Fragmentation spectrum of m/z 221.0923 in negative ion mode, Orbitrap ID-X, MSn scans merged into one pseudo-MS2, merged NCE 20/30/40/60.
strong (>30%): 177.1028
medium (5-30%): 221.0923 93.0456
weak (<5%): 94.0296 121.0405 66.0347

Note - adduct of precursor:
[M-H]-
Formulas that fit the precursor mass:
C6H15ClN6O (0.0 ppm), C9H16F2N2S (-2.9 ppm), C11H14N2O3 (-3.9 ppm), C11H17ClF2 (+4.0 ppm)
Formula:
C11H14N2O3
Name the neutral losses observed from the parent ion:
CO2 (carbon dioxide) to 177.1028
Which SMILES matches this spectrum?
CC(C)(C)C(=O)Nc1ccncc1C(=O)O
